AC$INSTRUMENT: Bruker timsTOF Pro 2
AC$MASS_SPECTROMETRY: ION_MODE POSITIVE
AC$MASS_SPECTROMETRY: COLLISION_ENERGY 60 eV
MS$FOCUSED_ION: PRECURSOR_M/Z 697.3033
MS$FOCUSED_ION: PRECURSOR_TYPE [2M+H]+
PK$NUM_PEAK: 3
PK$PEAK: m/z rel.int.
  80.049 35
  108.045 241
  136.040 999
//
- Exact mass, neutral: 348.1474
- So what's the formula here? C21H20N2O3
- Tentative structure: O=C(Cn1ccccc1=O)NCCOc1ccccc1-c1ccccc1
- Name: N-(2-{[1,1'-biphenyl]-2-yloxy}ethyl)-2-(2-oxo-1,2-dihydropyridin-1-yl)acetamide
